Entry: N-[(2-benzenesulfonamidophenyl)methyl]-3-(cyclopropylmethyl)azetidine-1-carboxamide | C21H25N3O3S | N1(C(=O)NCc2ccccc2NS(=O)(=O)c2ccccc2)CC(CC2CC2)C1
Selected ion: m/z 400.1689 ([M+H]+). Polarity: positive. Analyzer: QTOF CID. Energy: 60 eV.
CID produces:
67.0539 9.8 (C5H7+), 77.0381 14.2 (C6H5+), 93.0701 4.9 (C7H9+), 94.0643 4.6 (C6H8N+), 95.0858 8.4 (C7H11+),
104.0491 6.2 (C7H6N+), 105.0570 6.0 (C7H7N+), 112.1124 6.9 (C7H14N+), 117.0575 6.6 (C8H7N+), 120.0679 6.1 (C7H8N2+),
121.0765 12.7 (C7H9N2+), 147.0553 18.2 (C8H7N2O+), 165.0698 10.6, 167.0733 100.0, 180.0809 67.7,
182.0970 25.9
